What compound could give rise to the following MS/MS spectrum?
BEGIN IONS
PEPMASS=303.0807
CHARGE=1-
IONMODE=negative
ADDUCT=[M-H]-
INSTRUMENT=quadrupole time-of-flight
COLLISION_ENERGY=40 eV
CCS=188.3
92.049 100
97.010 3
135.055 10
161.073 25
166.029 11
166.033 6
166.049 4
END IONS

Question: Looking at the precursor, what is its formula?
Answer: C15H15N2O3S-
Question: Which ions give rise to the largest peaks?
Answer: 166.049 C8H8NO3-, 166.033 C8H8NOS-, 161.073 C9H9N2O-, 135.055 C7H7N2O-, 92.049 C6H6N-
Question: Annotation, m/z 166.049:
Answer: C8H8NO3-
Question: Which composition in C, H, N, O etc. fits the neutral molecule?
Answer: C15H16N2O3S
Question: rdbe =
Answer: 9
Question: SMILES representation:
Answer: c1(C(=O)O)cnc(C)c(C(=O)NC(C)Cc2ccsc2)c1
